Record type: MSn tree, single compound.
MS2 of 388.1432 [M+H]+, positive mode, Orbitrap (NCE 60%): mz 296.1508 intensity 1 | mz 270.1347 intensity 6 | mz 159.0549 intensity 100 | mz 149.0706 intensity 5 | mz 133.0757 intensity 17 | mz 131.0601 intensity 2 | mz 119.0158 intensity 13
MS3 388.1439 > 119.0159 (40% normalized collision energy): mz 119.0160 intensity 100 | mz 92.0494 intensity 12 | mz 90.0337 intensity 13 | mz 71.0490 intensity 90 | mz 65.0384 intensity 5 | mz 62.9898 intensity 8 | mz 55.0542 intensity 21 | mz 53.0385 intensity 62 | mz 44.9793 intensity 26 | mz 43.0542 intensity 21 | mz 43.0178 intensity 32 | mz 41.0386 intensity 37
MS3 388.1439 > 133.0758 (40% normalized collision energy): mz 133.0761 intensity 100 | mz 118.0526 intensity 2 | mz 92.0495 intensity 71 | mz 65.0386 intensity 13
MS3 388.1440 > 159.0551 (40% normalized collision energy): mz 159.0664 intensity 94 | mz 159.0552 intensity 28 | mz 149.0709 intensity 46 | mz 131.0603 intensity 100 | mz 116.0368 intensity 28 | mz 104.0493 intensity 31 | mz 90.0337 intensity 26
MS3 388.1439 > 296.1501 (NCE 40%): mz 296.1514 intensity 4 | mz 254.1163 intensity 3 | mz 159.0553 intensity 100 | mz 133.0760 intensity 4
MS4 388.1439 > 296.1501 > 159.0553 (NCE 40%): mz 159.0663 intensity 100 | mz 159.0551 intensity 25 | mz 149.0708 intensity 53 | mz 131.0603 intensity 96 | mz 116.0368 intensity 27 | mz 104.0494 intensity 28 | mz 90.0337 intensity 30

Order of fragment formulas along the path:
C18H22N5O3S+ -(C14H15N5O)-> C4H7O2S+
C18H22N5O3S+ -(C10H13N3O3S)-> C8H9N2+
C18H22N5O3S+ -(C9H15N3O2S)-> C9H7N2O+
C18H22N5O3S+ -(C2H4O2S)-> C16H18N5O+ -(C7H11N3)-> C9H7N2O+
1. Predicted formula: C18H21N5O3S
2. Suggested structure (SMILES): c1cc2c(cc1C(=O)Nc1c(C)nn(C3CCS(=O)(=O)C3)c1C)ncn2C
